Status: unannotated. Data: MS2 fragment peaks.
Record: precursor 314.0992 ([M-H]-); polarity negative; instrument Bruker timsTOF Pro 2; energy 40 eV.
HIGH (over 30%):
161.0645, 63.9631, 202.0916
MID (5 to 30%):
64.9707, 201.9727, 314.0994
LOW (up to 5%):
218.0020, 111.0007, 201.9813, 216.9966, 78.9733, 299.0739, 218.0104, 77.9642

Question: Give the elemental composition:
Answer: C15H22ClNO2S
Question: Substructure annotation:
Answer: sulfonamide; benzene ring; aryl chloride
Question: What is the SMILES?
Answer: S(=O)(=O)(CC1CCCCC1)NC(C)c1ccc(Cl)cc1
Question: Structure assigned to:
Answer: N-[1-(4-chlorophenyl)ethyl]-1-cyclohexylmethanesulfonamide
